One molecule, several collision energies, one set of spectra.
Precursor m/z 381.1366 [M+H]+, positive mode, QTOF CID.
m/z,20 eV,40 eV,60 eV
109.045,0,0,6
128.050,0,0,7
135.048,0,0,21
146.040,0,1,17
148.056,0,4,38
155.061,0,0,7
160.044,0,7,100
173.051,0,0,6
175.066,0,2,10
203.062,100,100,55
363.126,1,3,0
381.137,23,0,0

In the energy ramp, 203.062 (C11H8FN2O+) starts as the base peak and 160.044 (C9H5FN2+) ends as it.
Give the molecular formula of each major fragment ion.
203.062 C11H8FN2O+; 175.066 C10H8FN2+; 160.044 C9H5FN2+; 146.040 C9H5FN+
Determine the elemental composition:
C20H17FN4O3
Structure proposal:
Cc1cc(F)ccc1-n1ccc(C(=O)Nc2ccc3c(c2)NC(=O)C(C)O3)n1
